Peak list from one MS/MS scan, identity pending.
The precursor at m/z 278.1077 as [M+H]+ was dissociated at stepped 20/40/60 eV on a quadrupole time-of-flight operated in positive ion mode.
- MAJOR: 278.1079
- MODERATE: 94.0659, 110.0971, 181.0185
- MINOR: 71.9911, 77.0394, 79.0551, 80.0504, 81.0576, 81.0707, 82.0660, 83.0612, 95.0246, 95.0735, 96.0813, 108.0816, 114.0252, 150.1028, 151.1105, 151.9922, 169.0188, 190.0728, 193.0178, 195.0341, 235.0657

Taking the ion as [M+H]+, the neutral mass is 278.1077 - 1.0073 = 277.1004 Da.
25 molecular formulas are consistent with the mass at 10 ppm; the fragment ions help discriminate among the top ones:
C12H21ClNO2P +2.1 ppm, 69%
C12H15N5OS +2.5 ppm, 79%
C11H17ClFN3O2 +3.9 ppm, 69%
C10H17FN3O3P +4.6 ppm, 79%
Tie-break: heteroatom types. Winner C12H15N5OS (+2.5 ppm, RDBE 8); runner-up C10H17FN3O3P needs more element kinds.
Reading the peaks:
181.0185 C6H5N4OS+, loss of C6H11N
151.9922 C5H2N3OS+, loss of C7H14N2
110.0971 C7H12N+, loss of C5H4N4OS
108.0816 C7H10N+, loss of C5H6N4OS
95.0735 C6H9N+, loss of C6H7N4OS
94.0659 C6H8N+, loss of C6H8N4OS
82.0660 C5H8N+, loss of C7H8N4OS
Fragments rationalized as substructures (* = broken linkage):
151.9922 *c1nnc(-c2ccon2)s1
110.0971 *CC1CCN(C)C1C*
108.0816 *CC1CCN(C)C1C*
82.0660 *C1CCN(C)C1*
Compound: CN1CCC2CN(c3nnc(-c4ccon4)s3)CC21; Formula: C12H15N5OS
